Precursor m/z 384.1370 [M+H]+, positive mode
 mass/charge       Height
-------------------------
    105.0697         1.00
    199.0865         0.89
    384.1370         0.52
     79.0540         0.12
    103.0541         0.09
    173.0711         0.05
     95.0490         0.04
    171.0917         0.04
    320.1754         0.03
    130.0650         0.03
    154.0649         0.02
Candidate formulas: C20H21N3O3S (-1.7 ppm), C16H24ClF2NO5 (-3.6 ppm), C20H19ClFN5 (-4.1 ppm), C14H27Cl2N5OS (-4.2 ppm), C17H23Cl2N5O (+4.6 ppm); 58 CHNOPSFCl formulas within 5 ppm
Neutral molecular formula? C20H21N3O3S
Interpreted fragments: 199.0865 C12H11N2O+, 173.0711 C10H9N2O+, 105.0697 C8H9+, 103.0541 C8H7+, 79.0540 C6H7+
Resolved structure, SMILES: C(CNS(=O)(=O)CCc1ccccc1)n1nc(-c2ccccc2)ccc1=O
Instrument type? Orbitrap ID-X
CE: stepped or merged NCE 20/30/60
